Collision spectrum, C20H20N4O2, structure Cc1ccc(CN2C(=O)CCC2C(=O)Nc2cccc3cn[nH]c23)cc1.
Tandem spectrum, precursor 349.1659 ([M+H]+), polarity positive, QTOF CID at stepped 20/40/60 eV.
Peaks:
105.0710;999,
349.1664;121,
188.1080;85,
77.0395;62,
79.0554;59,
103.0554;54,
146.0725;39,
238.1346;34,
245.1042;22
Ion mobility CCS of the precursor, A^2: 180.8
